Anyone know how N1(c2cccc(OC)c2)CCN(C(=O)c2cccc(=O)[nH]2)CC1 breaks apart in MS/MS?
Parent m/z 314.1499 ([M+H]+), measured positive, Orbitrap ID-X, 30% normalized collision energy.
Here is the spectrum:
112.0389 / 15, 121.0394 / 3, 140.0339 / 26, 150.0910 / 13, 163.0500 / 3, 165.0655 / 100, 176.1068 / 3, 191.0812 / 41, 191.1173 / 4, 271.1077 / 38, 279.1134 / 3, 296.1395 / 5, 314.1500 / 8
